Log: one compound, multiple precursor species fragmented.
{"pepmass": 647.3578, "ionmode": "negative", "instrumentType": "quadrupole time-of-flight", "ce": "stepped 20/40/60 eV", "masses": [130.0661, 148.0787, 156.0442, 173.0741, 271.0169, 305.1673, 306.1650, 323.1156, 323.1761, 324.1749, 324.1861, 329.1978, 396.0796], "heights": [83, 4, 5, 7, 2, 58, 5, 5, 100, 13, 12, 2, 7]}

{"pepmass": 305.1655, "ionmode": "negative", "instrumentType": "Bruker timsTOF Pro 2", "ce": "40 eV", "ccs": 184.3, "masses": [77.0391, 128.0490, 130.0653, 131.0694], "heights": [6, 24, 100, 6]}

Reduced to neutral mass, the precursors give 324.1825 from 647.3578 as [2M-H]-; 324.1833 from 305.1655 as [M-H-H2O]-.
1. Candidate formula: C20H24N2O2
2. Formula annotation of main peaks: from the [M-H-H2O]- precursor, 130.0653 C9H8N-; 128.0490 C9H6N-; 77.0391 C6H5-
3. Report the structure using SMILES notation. Cc1cc(C)cc(CCNC(=O)NC2c3ccccc3CC2O)c1
